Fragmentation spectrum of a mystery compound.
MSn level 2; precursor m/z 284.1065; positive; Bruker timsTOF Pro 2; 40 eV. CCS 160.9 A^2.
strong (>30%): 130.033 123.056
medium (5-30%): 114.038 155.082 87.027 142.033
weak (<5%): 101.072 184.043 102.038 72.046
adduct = [M+H]+
formula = C12H17N3O3S
smiles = COC(C)c1noc(CCn2c(C)c(C)sc2=O)n1
name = 3-{2-[3-(1-methoxyethyl)-1,2,4-oxadiazol-5-yl]ethyl}-4,5-dimethyl-2,3-dihydro-1,3-thiazol-2-one
